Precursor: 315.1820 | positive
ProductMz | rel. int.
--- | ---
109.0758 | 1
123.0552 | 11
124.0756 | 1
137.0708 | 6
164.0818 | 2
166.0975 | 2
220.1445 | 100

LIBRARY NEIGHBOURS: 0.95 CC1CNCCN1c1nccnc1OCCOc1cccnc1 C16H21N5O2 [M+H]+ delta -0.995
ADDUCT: [M+H]+
CANDIDATE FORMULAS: C8H24FN8O2P (+1.1 ppm), C17H22N4O2 (+1.4 ppm), C17H30OS2 (+2.9 ppm), C14H26ClF3N2 (+3.4 ppm); 14 CHNOPSFCl formulas within 5 ppm
FORMULA: C17H22N4O2
SMILES: C1(COc2ccncc2)CCCN(C(=O)c2cc(C)nn2C)C1
INSTRUMENT: Orbitrap ID-X
COLLISION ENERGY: NCE 20%
